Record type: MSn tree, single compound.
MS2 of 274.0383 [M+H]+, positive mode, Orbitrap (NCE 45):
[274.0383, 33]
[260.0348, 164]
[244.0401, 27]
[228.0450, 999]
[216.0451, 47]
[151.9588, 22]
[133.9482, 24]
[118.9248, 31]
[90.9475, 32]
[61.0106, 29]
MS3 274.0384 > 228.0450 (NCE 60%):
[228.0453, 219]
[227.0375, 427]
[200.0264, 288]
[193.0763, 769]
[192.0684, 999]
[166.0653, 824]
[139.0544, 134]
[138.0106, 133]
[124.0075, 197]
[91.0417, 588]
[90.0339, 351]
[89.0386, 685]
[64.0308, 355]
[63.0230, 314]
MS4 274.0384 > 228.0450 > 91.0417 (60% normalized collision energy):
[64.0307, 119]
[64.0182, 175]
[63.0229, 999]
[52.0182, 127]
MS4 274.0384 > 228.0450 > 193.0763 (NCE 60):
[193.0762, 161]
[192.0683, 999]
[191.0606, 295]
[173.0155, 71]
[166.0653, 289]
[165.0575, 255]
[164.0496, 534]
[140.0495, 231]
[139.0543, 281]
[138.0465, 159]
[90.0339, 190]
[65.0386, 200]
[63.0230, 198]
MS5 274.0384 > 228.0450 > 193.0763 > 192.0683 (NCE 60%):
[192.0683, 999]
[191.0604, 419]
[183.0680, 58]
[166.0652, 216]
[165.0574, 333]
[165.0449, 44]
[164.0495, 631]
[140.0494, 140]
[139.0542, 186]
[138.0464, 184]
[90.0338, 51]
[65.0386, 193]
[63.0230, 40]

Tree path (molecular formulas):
C13H9ClN3O2+ -(NO2)-> C13H9ClN2+ -(Cl)-> C13H9N2+ -(H)-> C13H8N2+
So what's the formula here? C13H8ClN3O2
SMILES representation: O=[N+]([O-])c1ccc2nc(-c3ccc(Cl)cc3)[nH]c2c1
